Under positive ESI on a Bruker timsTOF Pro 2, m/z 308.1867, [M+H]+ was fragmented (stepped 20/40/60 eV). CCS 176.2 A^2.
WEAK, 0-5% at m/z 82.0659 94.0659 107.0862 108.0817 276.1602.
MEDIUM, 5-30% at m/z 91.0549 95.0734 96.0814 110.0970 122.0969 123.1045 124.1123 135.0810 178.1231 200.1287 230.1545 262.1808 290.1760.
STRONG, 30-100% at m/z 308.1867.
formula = C17H25NO4
smiles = c1ccc(C)cc1OCCN1CCCC(COC)(C(=O)O)C1
name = 3-(methoxymethyl)-1-[2-(3-methylphenoxy)ethyl]piperidine-3-carboxylic acid
